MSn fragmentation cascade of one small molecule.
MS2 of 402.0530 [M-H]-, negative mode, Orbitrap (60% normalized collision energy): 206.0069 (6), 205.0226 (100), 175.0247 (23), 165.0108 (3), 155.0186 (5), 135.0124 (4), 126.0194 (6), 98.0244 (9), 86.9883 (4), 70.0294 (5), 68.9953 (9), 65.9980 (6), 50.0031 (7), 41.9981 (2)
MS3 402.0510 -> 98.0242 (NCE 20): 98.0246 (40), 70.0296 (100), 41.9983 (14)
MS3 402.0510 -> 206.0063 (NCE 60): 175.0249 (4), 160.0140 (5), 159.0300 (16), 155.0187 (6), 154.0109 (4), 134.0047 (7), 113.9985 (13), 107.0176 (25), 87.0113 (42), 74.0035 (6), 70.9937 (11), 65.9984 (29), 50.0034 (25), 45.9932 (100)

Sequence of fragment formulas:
C13H10F6N3O5- -(C9H6F6N2O3)-> C4H4NO2-
Formula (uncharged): C13H11F6N3O5
Suggested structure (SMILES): CC(O)(CNC(=O)C(F)(F)F)C(=O)Nc1ccc([N+](=O)[O-])c(C(F)(F)F)c1
What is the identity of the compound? Topilutamide
